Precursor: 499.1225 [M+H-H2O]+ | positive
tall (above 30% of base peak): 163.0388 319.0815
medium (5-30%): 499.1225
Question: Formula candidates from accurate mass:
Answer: C25H24O12 (-1.9 ppm), C17H28Cl2F5N4O2P (+2.1 ppm), C23H23F3O10 (+2.8 ppm), C18H30Cl2F4N2O4S (+3.6 ppm), C23H22F5N2O4P (+4.0 ppm); 285 CHNOPSFCl formulas within 5 ppm
Question: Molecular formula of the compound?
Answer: C25H24O12
Question: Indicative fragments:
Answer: 163.0388 = caffeoyl acylium
Question: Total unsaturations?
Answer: 14
Question: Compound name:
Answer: Dicaffeoylquinic acid
Question: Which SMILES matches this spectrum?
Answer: O=C(C=Cc1ccc(O)c(O)c1)OC1CC(O)(C(=O)O)CC(OC(=O)C=Cc2ccc(O)c(O)c2)C1O
Question: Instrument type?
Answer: Orbitrap ID-X
Question: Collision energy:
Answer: NCE 20
